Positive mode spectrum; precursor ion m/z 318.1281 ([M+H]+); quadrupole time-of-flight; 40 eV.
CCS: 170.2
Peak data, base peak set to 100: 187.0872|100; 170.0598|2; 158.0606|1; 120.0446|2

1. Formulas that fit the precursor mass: C11H14F3N7O (-1.2 ppm), C16H19N3O2S (+3.2 ppm), C8H18ClF2N7O2 (+9.4 ppm); 49 CHNOPSFCl formulas within 10 ppm
2. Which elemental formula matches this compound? C16H19N3O2S
3. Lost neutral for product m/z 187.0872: C5H9NOS
4. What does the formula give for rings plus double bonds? 9
5. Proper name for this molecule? 2-[2-(thiomorpholine-4-carbonyl)pyrrolidin-1-yl]-1,3-benzoxazole
6. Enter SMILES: O=C(C1CCCN1c1nc2ccccc2o1)N1CCSCC1
